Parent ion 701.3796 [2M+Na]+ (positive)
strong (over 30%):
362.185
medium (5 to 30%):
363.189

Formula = C20H25N3O2
Fragments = 362.185 C20H25N3NaO2+
Instrument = Bruker timsTOF Pro 2
Collision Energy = 40 eV
Ccs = 266.0
